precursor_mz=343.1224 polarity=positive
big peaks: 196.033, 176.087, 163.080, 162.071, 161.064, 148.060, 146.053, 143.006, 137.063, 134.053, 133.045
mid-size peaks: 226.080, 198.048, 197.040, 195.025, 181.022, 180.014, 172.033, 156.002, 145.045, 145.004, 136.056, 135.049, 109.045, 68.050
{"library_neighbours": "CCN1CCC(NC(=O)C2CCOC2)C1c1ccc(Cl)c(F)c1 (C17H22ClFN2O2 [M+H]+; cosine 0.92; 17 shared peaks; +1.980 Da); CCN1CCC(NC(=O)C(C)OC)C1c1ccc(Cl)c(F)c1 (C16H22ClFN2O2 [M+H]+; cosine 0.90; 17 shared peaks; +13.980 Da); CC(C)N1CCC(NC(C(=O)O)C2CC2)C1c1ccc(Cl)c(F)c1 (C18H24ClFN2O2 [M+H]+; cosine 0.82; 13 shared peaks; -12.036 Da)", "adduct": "[M+H]+", "formula": "C16H20ClFN2O3", "smiles": "CCN1CCC(NC(=O)C(C)C(=O)O)C1c1ccc(Cl)c(F)c1", "instrument": "Bruker timsTOF Pro 2", "collision_energy": "60 eV", "ccs": "180.5"}
